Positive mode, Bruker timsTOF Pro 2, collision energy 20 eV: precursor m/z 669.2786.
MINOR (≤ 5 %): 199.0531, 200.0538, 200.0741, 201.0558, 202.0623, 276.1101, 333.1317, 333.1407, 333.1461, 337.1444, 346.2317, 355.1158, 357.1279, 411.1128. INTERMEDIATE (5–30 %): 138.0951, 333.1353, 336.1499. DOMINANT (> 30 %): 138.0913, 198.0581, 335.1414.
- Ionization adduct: [2M+H]+
- What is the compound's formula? C17H22N2O3S
- Give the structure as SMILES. COc1cc(C)ccc1NC(C)c1ccc(NS(C)(=O)=O)cc1
